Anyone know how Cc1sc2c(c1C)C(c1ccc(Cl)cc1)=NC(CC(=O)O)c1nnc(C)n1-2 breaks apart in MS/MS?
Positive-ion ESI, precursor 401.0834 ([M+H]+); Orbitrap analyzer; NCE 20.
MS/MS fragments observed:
(401.0840 100) (C19H18ClN4O2S+),(383.0738 41) (C19H16ClN4OS+),(274.0458 26) (C15H13ClNS+),(342.0701 10),(341.0625 7) (C17H14ClN4S+),(84.0556 6) (C3H6N3+),(357.0938 6) (C18H18ClN4S+),(340.0680 5) (C18H15ClN3S+),(220.0910 3) (C11H14N3S+),(246.0709 2)
